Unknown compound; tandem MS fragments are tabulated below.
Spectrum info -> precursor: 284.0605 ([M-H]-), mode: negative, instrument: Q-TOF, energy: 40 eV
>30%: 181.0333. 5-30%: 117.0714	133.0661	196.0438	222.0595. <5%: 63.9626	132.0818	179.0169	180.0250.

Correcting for [M-H]-, the parent compound comes out at 284.0605 + 1.0073 = 285.0678 Da.
Entry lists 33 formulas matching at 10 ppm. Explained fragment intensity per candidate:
C11H13FN3O3P -0.3 ppm, 98%
C13H11N5OS -2.3 ppm, 98%
C12H15NO5S +2.4 ppm, 100%
C10H12FN5O2S -6.3 ppm, 100%
C11H16N3O2PS -8.1 ppm, 100%
Result: C12H15NO5S (+2.4 ppm, RDBE 6). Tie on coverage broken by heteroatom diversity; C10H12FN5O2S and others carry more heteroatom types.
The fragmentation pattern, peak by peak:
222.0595 C11H12NO2S-, loss of CH2O3
196.0438 C9H10NO2S-, loss of C3H4O3
181.0333 C9H9O2S-, loss of C3H5NO3
117.0714 C9H9-, loss of C3H5NO5S
63.9626 O2S-, loss of C12H14NO3
Substructure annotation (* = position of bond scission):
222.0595 *CC(*)NS(=O)(=O)c1ccc2c(c1)CCC2
196.0438 *NS(=O)(=O)c1ccc2c(c1)CCC2
181.0333 *S(=O)(=O)c1ccc2c(c1)CCC2
117.0714 *c1ccc2c(c1)CCC2
Answer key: 2-(2,3-dihydro-1H-indene-5-sulfonamido)-3-hydroxypropanoic acid (C12H15NO5S); SMILES O=C(O)C(CO)NS(=O)(=O)c1ccc2c(c1)CCC2
